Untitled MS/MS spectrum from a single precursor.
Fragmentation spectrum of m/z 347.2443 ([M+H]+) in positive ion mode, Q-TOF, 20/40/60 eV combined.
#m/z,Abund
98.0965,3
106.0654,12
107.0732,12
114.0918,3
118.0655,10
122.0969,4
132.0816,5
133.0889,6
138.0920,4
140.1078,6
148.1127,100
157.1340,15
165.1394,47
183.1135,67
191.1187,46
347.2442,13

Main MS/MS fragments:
191.1187 C11H15N2O+, 183.1135 C9H15N2O2+, 165.1394 C10H17N2+, 157.1340 C8H17N2O+, 148.1127 C10H14N+, 140.1078 C8H14NO+, 107.0732 C7H9N+, 106.0654 C7H8N+
Note: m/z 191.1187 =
C11H15N2O+
Which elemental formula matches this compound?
C19H30N4O2
Give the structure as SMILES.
Cc1cccnc1C(NC(=O)NCC1CN2CCCC2CO1)C(C)C
